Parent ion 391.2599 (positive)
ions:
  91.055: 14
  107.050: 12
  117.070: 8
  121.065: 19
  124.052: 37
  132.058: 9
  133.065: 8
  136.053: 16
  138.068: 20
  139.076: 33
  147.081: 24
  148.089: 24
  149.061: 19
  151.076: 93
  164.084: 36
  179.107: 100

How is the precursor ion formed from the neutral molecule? [M+H]+. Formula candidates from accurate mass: C22H40ClFS (+0.8 ppm), C22H34N2O4 (+2.0 ppm), C25H33F3 (-2.1 ppm), C13H33F3N8S (+6.5 ppm); 33 CHNOPSFCl formulas within 10 ppm. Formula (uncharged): C22H34N2O4. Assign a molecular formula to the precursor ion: C22H35N2O4+. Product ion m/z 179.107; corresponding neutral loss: C11H20N2O2. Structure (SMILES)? COc1ccc(C(C)(C)C(=O)N2CCN(CC3CCOCC3)CC2)cc1OC. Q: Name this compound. 2-(3,4-dimethoxyphenyl)-2-methyl-1-{4-[(oxan-4-yl)methyl]piperazin-1-yl}propan-1-one. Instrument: Bruker timsTOF Pro 2. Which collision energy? 60 eV. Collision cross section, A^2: 195.8.
